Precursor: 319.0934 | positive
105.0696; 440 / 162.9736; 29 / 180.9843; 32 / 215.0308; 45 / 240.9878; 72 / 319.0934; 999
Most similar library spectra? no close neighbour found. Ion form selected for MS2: [M+H]+. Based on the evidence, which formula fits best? C16H18N2OS2. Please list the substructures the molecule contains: thioether, benzene ring, pyrimidine. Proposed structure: CSc1nc2c(c(=O)n1CCc1ccccc1)SC(C)C2. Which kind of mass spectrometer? Orbitrap ID-X. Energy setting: NCE 15%.
